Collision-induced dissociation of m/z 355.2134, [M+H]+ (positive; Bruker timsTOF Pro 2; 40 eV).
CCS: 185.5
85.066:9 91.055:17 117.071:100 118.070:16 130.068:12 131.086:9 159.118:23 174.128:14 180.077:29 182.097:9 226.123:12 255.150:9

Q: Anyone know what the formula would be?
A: C20H26N4O2
Q: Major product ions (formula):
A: 180.077 C8H10N3O2+, 174.128 C12H16N+, 159.118 C12H15+, 117.071 C9H9+, 91.055 C7H7+
Q: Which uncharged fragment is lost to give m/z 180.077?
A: C12H17N
Q: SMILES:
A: CC1(C)CC(c2ccccc2)N(C(=O)c2cn(C3CCOCC3)nn2)C1
